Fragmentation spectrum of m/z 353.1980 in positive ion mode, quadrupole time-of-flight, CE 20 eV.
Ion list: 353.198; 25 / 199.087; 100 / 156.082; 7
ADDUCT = [M+H]+
FRAGMENTS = 199.087 C12H11N2O+; 156.082 C11H10N+
FORMULA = C20H24N4O2
RDBE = 11
SMILES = O=C1CN(C(=O)NCCc2ccc3ccccc3n2)C2CCCCC2N1
